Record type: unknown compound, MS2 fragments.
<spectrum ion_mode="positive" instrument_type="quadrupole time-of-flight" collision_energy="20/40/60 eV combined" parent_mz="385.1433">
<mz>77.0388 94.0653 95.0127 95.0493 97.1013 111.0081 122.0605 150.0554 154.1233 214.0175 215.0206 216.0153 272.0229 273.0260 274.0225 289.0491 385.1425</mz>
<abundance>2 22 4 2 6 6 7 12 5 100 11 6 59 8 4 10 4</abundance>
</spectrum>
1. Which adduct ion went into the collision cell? [M+H]+
2. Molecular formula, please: C17H24N2O6S
3. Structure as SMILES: O=C(COC(=O)c1ccc(S(=O)(=O)NC2CC2)o1)NC1CCCCCC1
